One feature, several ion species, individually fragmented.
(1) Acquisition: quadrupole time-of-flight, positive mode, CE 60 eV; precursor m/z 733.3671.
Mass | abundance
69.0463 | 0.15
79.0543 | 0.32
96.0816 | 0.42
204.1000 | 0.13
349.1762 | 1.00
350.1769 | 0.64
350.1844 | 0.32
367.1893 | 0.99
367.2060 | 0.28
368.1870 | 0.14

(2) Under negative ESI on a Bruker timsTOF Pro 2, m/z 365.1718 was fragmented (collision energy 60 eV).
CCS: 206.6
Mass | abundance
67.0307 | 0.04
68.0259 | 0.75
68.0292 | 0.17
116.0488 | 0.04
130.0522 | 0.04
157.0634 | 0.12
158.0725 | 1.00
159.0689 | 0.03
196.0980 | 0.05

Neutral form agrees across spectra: 366.1799 from 733.3671 as [2M+H]+, 366.1791 from 365.1718 as [M-H]-.
formula: C19H22N6O2
fragments: from the [M-H]- precursor, 158.0725 C9H8N3-, 130.0522 C8H6N2-, 116.0488 C8H6N-, 68.0259 C2H2N3-, 67.0307 C3H3N2-
smiles: O=C(Cc1ccc(-n2cnnc2)cc1)NC1CC(Cn2cccn2)CC1O
